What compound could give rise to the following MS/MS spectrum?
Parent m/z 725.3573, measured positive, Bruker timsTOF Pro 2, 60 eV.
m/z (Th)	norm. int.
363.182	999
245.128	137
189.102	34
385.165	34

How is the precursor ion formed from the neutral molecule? [2M+H]+. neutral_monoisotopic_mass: 362.1743. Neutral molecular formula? C21H22N4O2. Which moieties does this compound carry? amide; lactam; benzene ring; imidazole. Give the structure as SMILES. Cc1cc(NC(=O)CCn2cnc3ccccc32)ccc1N1CCCC1=O.
